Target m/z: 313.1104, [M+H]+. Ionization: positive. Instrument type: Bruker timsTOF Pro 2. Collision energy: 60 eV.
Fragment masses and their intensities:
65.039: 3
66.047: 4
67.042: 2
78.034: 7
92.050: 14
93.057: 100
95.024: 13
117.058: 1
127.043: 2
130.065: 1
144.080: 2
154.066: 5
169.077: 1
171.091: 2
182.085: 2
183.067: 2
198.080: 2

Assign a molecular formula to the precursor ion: C16H14FN4O2+
Fragmentation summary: 154.066 C11H8N+; 95.024 C4H3N2O+; 92.050 C6H6N+; 78.034 C5H4N+
Which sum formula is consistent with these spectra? C16H13FN4O2
Calc. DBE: 12
Can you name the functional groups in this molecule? amide, benzene ring, pyridine, pyrazole, aryl fluoride
Substance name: N-{3-fluoro-4-[(pyridin-2-yl)methoxy]phenyl}-1H-pyrazole-3-carboxamide
Compound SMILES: N(C(=O)c1cc[nH]n1)c1ccc(OCc2ccccn2)c(F)c1
